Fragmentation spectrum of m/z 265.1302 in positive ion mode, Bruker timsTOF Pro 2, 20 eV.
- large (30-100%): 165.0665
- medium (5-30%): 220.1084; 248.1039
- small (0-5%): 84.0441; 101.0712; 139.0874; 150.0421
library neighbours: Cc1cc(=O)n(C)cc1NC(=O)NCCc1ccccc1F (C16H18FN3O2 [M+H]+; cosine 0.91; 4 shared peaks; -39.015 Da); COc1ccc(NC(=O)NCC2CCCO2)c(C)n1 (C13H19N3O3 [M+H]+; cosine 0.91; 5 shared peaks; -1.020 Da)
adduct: [M+H]+
formula: C12H16N4O3
precursor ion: C12H17N4O3+
fragments: 248.1039 C12H14N3O3+; 220.1084 C11H14N3O2+; 165.0665 C8H9N2O2+; 139.0874 C7H11N2O+; 101.0712 C4H9N2O+
name: 1-{[(2-methoxy-5-methylpyridin-3-yl)carbamoyl]amino}cyclopropane-1-carboxamide
smiles: COc1ncc(C)cc1NC(=O)NC1(C(N)=O)CC1
